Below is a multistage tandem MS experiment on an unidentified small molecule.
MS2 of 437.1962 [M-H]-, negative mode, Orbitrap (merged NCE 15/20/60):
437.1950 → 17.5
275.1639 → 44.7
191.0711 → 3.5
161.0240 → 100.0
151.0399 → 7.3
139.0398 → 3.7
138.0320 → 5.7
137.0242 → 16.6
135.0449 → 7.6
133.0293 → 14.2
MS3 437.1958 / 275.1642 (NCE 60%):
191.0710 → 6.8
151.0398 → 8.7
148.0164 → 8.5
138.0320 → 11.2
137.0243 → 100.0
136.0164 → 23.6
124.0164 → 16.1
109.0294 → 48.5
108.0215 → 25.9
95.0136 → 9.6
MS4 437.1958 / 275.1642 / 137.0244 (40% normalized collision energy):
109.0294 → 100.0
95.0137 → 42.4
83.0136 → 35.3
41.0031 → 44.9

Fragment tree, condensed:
C26H29O6-, minus C9H6O3 gives C17H23O3-, minus C10H18 gives C7H5O3-
{"formula": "C26H30O6", "name": "Kurarinone", "smiles": "C=C(C)C(CC=C(C)C)Cc1c(O)cc(OC)c2c1OC(c1ccc(O)cc1O)CC2=O"}
